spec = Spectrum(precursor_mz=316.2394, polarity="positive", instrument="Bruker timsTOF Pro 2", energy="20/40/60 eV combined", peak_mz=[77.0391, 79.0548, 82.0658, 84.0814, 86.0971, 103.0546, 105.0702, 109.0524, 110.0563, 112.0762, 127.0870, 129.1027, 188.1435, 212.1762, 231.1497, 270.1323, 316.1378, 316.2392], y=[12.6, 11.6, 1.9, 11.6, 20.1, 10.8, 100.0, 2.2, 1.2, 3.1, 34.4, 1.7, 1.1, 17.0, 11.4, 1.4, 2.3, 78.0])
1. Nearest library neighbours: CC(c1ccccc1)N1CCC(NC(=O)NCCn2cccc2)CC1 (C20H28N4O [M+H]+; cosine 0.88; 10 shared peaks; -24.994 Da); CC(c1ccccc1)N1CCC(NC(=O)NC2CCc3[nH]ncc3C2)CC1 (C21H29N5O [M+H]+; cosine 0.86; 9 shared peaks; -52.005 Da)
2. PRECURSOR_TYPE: [M+H]+
3. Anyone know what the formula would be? C19H29N3O
4. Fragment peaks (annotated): 212.1762 C11H22N3O+; 127.0870 C6H11N2O+; 105.0702 C8H9+; 86.0971 C5H12N+; 77.0391 C6H5+
5. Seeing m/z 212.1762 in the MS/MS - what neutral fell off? C8H8
6. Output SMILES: C=C(C)CN(C)C(=O)NC1CCN(C(C)c2ccccc2)CC1
